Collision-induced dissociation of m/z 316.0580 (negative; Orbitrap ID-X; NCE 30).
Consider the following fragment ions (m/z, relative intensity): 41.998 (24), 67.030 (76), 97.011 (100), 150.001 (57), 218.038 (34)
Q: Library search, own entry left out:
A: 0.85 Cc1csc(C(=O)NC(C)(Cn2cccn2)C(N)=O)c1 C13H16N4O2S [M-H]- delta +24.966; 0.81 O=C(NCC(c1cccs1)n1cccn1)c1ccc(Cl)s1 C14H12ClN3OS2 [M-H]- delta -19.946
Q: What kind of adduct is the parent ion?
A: [M-H]-
Q: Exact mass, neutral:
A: 317.0657
Q: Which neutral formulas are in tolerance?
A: C14H17ClFNO2S (+0.1 ppm), C15H15N3OS2 (-1.2 ppm), C11H15ClF3NO4 (+3.5 ppm), C12H16FN3O2S2 (-4.8 ppm); 33 CHNOPSFCl formulas within 5 ppm
Q: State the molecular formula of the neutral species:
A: C15H15N3OS2
Q: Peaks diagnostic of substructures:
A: 41.998 = cyanate
Q: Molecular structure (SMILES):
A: Cc1csc(C(=O)NCC(c2ccsc2)n2cccn2)c1
